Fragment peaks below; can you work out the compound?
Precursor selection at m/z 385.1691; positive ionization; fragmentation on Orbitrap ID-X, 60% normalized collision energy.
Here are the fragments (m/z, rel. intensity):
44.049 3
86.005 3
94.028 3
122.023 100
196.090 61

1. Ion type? [M+H]+
2. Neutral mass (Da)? 384.1620
3. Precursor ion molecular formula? C20H25N4O2S+
4. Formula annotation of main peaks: 196.090 C9H14N3S+; 122.023 C6H4NO2+; 94.028 C5H4NO+; 44.049 C2H6N+
5. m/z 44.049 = C2H6N+
6. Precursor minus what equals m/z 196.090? C11H11NO2
7. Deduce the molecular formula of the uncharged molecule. C20H24N4O2S
8. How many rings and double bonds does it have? 11
9. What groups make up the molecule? amide; pyridine; pyrrolidine; thiazole
10. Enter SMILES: O=C(c1ccc(OC2CCCC2)nc1)N1CC2CN(c3nccs3)CC2C1
